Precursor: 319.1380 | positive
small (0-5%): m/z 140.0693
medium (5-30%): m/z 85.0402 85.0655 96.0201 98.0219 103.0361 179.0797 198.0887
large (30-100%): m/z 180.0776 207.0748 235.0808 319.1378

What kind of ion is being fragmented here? [M+H]+. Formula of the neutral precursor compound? C13H17F3N4O2. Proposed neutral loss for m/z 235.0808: C5H8O. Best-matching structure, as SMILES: O=C(NC(C1CC1)C(F)(F)F)c1cn(C2CCOCC2)nn1. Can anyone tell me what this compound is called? N-(1-cyclopropyl-2,2,2-trifluoroethyl)-1-(oxan-4-yl)-1H-1,2,3-triazole-4-carboxamide. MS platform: Bruker timsTOF Pro 2. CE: stepped 20/40/60 eV. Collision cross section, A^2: 176.2.
